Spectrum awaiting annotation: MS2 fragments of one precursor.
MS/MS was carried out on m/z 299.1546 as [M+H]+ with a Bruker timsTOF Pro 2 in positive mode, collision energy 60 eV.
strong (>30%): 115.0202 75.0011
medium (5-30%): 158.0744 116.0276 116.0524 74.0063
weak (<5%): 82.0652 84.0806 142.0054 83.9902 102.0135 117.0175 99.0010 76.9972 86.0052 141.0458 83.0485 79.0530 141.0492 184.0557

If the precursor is [M+H]+, then M = 299.1546 - 1.0073 = 298.1473 Da.
Formula: C13H22N4O2S, +3.3 ppm, RDBE 5 (one of 27 candidates at 10 ppm).
MS2 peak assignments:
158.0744 C6H12N3S+, loss of C7H11NO2
116.0276 C3H6N3S+, loss of C10H17NO2
82.0652 C5H8N+, loss of C8H15N3O2S
Suggested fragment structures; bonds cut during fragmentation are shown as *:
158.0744 *Nc1nnc(CC(C)C)s1
116.0276 *Cc1nnc(N*)s1
In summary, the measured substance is CC(C)Cc1nnc(NC(=O)NC2(C)CCOCC2)s1, of composition C13H22N4O2S.
